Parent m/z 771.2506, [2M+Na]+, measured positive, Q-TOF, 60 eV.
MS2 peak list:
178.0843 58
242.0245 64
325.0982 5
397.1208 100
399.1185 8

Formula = C19H22N2O4S
Precursor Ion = C38H44N4NaO8S2+
Smiles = Cc1ccccc1-c1nc(C(=O)N(CCC(=O)O)CC2CCCO2)cs1
